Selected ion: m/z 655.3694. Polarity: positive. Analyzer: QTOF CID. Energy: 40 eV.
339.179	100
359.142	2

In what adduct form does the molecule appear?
[2M+Na]+
Which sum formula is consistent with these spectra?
C17H24N4O2
Precursor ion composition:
C34H48N8NaO4+
Determine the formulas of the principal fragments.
339.179 C17H24N4NaO2+
